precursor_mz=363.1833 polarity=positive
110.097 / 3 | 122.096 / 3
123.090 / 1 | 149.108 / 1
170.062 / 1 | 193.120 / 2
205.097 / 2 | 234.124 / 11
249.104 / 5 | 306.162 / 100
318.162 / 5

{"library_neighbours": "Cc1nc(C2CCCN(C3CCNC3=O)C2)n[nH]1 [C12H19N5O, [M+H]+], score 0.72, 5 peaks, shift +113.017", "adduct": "[M+H]+", "neutral_mass": "362.1754", "formula": "C18H23FN4O3", "precursor_ion": "C18H24FN4O3+", "fragments": "318.162 C17H21FN3O2+; 306.162 C16H21FN3O2+; 249.104 C13H14FN2O2+; 122.096 C8H12N+", "neutral_losses": "CH3NO (formamide (or NH3 + CO)) to 318.162", "groups": "amide, lactam, tertiary amine, piperidine", "name": "3-{4-[5-(5-fluoro-1,2,3,6-tetrahydropyridine-1-carbonyl)-1,3-oxazol-2-yl]piperidin-1-yl}pyrrolidin-2-one", "smiles": "O=C1NCCC1N1CCC(c2ncc(C(=O)N3CCC=C(F)C3)o2)CC1", "instrument": "Bruker timsTOF Pro 2", "collision_energy": "40 eV", "ccs": "190.6"}
